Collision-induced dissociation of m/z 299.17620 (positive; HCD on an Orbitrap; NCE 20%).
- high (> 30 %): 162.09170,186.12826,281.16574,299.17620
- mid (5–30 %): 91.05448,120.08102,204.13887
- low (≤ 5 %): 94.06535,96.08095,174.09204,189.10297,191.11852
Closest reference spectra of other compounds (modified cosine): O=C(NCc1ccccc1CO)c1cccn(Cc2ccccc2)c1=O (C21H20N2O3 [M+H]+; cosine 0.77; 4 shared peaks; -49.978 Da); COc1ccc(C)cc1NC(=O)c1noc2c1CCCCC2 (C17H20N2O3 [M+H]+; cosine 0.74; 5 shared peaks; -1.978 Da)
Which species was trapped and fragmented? [M+H]+
Q: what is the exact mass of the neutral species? 298.1681
Neutral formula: C18H22N2O2
Neutral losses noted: H2O (water) to 281.16574
Are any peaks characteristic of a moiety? 91.05448 = benzyl/tropylium
What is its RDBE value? 9
Deduced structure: O=c1ccccn1CC1(O)CCN(Cc2ccccc2)CC1
